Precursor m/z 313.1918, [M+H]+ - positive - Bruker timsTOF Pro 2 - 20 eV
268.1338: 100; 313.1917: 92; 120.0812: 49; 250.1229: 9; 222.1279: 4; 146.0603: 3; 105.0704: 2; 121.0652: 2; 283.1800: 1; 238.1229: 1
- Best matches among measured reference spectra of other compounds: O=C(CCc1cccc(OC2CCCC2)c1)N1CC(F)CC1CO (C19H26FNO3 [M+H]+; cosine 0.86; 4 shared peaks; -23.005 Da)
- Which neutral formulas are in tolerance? C19H24N2O2 (+2.4 ppm), C16H28N2O2S (-8.4 ppm), C16H25F5 (-10.0 ppm); 26 CHNOPSFCl formulas within 10 ppm
- Identify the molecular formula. C19H24N2O2
- Major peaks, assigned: 268.1338 C17H18NO2+; 250.1229 C17H16NO+; 222.1279 C16H16N+; 120.0812 C8H10N+
- Connectivity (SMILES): CN(C)CCc1ccc(NC(=O)C(CO)c2ccccc2)cc1
